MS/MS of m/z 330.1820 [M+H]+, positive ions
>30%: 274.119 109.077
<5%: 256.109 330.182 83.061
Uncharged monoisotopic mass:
329.1739
Formula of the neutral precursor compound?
C18H23N3O3
Assign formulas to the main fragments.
274.119 C14H16N3O3+; 256.109 C14H14N3O2+; 109.077 C6H9N2+; 83.061 C4H7N2+
Output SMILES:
Cc1nn(C(C)(C)C)cc1C(C)NC(=O)c1cccc(C(=O)O)c1
Which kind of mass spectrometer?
Bruker timsTOF Pro 2
CE:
20 eV
Collision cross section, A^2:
187.8
